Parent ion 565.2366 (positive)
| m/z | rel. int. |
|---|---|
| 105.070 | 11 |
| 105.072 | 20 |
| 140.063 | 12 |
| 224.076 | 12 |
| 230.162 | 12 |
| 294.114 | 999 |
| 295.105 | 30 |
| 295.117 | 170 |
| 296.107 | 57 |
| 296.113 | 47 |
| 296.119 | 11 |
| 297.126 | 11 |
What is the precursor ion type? [2M+Na]+
Mass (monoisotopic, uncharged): 271.1242
Formula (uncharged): C13H21NO3S
Annotation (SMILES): CCCC(O)CNS(=O)(=O)Cc1ccccc1C
Which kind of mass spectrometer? Bruker timsTOF Pro 2
CE: 40 eV
Collision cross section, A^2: 235.1
